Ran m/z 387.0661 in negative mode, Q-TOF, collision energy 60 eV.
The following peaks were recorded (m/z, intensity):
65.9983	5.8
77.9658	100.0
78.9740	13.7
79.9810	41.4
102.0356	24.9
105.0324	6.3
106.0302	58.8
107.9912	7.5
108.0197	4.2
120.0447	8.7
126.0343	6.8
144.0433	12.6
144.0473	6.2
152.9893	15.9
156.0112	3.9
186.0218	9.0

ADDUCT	[M-H]-
FORMULA	C18H16N2O6S
SMILES	COc1ccc(C(=O)OCc2ncc(-c3ccccc3)o2)cc1S(N)(=O)=O
